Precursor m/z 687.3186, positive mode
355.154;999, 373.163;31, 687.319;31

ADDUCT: [2M+Na]+
FORMULA: C20H20N4O
INSTRUMENT: Bruker timsTOF Pro 2
COLLISION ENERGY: stepped 20/40/60 eV
CCS: 267.1
